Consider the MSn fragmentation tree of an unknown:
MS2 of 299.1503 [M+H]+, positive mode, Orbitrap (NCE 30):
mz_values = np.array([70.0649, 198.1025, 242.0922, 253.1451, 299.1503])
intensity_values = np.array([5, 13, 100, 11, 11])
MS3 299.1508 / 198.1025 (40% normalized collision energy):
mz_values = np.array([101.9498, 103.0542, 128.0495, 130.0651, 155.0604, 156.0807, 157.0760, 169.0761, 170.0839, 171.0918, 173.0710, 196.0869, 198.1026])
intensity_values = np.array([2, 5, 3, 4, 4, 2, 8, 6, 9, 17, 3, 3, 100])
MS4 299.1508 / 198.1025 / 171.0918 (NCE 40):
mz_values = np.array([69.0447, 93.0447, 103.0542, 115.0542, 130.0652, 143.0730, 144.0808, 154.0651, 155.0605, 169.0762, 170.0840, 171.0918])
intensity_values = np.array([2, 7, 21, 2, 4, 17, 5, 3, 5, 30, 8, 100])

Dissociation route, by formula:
C16H19N4O2+, minus C4H7NO2 gives C12H12N3+, minus CHN gives C11H11N2+
1. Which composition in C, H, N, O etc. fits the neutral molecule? C16H18N4O2
2. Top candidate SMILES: CN1CCN(c2nc(C(=O)O)cc(-c3ccccc3)n2)CC1
3. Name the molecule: 2-(4-methylpiperazin-1-yl)-6-phenylpyrimidine-4-carboxylic acid
